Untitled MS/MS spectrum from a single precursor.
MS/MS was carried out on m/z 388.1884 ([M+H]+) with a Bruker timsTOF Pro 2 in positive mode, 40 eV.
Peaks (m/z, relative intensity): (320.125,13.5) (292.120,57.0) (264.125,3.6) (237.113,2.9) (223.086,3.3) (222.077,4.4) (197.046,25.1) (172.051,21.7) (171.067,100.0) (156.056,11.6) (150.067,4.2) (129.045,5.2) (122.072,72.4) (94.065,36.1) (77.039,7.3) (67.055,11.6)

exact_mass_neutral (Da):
387.1808
Which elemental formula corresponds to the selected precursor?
C21H22N7O+
For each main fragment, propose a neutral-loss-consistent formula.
320.125 C16H14N7O+; 197.046 C10H5N4O+; 171.067 C9H7N4+; 129.045 C8H5N2+; 122.072 C6H8N3+; 77.039 C6H5+; 67.055 C5H7+
Proposed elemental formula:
C21H21N7O
Double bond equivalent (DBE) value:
15
Substructure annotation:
benzene ring
Please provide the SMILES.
c1cnc2cc(-c3noc(C4CCc5nnn(C6CCCC6)c5C4)n3)ccc2n1
